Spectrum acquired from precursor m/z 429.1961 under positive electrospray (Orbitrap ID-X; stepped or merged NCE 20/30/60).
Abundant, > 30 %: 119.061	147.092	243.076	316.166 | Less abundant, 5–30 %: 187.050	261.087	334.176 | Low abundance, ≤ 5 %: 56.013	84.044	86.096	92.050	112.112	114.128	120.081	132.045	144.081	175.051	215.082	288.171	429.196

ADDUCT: [M+H]+
FORMULA: C22H28N4O3S
SMILES: CCN(CC)CCCN1C(=O)C(O)=C(C(=O)c2sc(C)nc2C)C1c1ccncc1
